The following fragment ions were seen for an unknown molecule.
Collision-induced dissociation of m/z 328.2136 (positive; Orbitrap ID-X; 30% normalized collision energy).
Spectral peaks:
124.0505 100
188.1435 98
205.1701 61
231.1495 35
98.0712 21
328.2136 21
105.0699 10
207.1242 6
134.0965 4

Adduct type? [M+H]+. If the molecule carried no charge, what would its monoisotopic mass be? 327.2059. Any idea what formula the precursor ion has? C18H26N5O+. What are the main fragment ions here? 231.1495 C14H19N2O+; 205.1701 C13H21N2+; 188.1435 C13H18N+; 124.0505 C5H6N3O+; 98.0712 C4H8N3+. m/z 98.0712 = C4H8N3+. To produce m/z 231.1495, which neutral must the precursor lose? C4H7N3. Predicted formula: C18H25N5O. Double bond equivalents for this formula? 9. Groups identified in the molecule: tertiary amine, urea, benzene ring, piperidine, pyrazole. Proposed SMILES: Cn1ccc(NC(=O)NC2CCN(CCc3ccccc3)CC2)n1.
